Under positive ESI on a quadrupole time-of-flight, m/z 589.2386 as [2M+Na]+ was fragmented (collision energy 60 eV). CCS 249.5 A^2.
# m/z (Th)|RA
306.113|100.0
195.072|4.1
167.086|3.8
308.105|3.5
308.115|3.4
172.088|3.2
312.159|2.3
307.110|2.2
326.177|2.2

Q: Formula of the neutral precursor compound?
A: C14H21NO3S
Q: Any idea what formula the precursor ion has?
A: C28H42N2NaO6S2+
Q: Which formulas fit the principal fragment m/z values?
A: 306.113 C14H21NNaO3S+
Q: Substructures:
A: methoxy; sulfonamide; benzene ring
Q: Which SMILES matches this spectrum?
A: C=CCNS(=O)(=O)c1cc(C(C)C)c(C)cc1OC
